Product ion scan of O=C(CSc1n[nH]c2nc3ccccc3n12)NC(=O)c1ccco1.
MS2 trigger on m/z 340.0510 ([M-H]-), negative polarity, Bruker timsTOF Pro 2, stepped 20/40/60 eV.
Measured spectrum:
156.042 33
157.052 69
188.017 999
229.018 83
CCS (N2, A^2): 175.6
